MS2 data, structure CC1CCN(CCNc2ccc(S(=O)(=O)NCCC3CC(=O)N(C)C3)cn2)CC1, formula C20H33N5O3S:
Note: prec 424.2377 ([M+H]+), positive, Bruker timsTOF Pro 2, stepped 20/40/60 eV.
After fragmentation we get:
424.2385 999 C20H34N5O3S+
325.1338 818 C14H21N4O3S+
119.0611 324 C7H7N2+
135.0559 225
120.0685 143 C7H8N2+
121.0764 87 C7H9N2+
112.1127 82 C7H14N+
200.0497 81
